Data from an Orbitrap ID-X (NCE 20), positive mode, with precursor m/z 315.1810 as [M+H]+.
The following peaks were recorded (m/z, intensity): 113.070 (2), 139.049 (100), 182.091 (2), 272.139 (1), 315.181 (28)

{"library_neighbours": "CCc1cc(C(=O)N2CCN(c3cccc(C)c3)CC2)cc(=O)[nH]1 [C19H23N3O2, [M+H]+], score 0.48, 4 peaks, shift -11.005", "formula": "C17H22N4O2", "smiles": "COc1nn(C)cc1C(=O)N1CCN(Cc2ccccc2)CC1"}
